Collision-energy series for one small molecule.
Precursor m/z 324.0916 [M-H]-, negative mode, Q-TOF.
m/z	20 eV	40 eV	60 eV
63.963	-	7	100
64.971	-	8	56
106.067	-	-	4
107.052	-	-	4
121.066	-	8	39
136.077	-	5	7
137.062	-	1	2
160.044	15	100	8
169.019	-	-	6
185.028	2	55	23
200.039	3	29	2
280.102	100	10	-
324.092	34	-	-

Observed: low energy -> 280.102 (C14H18NO3S-) base peak; high energy -> 63.963 (O2S-) base peak.
Anyone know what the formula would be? C15H19NO5S. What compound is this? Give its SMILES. C1C=C(C)CCN1S(=O)(=O)c1cc(COC)cc(C(=O)O)c1.
